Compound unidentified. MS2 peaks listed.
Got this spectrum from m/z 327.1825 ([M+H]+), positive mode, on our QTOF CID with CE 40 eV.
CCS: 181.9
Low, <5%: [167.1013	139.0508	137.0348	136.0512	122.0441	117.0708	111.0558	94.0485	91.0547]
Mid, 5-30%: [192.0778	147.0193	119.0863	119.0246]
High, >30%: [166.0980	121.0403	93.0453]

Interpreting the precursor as [M+H]+ gives M = 327.1825 - 1.0073, i.e. 326.1752 Da.
At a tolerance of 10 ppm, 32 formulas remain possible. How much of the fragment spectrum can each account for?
C15H23FN4O3 -0.6 ppm, 95%
C18H22N4O2 +2.9 ppm, 97%
C15H26N4O2S -7.4 ppm, 94%
C11H19FN10O +7.6 ppm, 89%
The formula C18H22N4O2 best accounts for the observed fragments, at +2.9 ppm and RDBE 10.
Taking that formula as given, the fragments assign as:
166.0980 C8H12N3O+, loss of C10H11NO
121.0403 C6H5N2O+, loss of C12H18N2O
119.0863 C9H11+, loss of C9H12N4O2
119.0246 C6H3N2O+, loss of C12H20N2O
93.0453 C5H5N2+, loss of C13H18N2O2
Identified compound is N,N-dimethyl-4-({[1-(4-methylphenyl)ethyl]carbamoyl}amino)pyridine-2-carboxamide; C18H22N4O2; c1cc(C(C)NC(=O)Nc2ccnc(C(=O)N(C)C)c2)ccc1C
